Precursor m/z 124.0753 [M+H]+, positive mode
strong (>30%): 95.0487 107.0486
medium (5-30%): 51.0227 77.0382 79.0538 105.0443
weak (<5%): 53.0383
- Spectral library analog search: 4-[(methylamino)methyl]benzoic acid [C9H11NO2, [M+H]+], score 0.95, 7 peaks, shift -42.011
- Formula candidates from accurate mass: C7H9NO (-3.2 ppm)
- Best-fit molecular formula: C7H9NO
- Losses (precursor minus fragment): H3N (ammonia) to 107.0486
- Annotated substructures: phenol, primary amine, benzene ring
- Name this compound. 2-(Aminomethyl)phenol
- Resolved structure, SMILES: NCc1ccccc1O
- Instrument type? Orbitrap ID-X
- Energy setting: stepped or merged NCE 15/20/60
